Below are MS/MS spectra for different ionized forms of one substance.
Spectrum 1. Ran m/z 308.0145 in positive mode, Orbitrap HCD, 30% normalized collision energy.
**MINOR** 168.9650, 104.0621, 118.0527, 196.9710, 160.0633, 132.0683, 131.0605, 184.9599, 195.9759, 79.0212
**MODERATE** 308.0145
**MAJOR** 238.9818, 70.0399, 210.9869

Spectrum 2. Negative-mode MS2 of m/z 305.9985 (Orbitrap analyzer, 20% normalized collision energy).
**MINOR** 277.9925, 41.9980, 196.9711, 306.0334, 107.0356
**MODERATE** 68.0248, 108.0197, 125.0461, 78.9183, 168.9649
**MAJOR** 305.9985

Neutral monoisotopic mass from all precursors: 307.0072 from 308.0145 as [M+H]+; 307.0058 from 305.9985 as [M-H]-.
FORMULA: C11H10BrN5O
FRAGMENTS: from the [M+H]+ precursor, 238.9818 C9H8BrN2O+; 210.9869 C8H8BrN2+; 118.0527 C7H6N2+; 70.0399 C2H4N3+
NAME: N'-(3-bromobenzylidene)-2-(1H-1,2,4-triazol-1-yl)acetohydrazide
SMILES: O=C(Cn1cncn1)NN=Cc1cccc(Br)c1
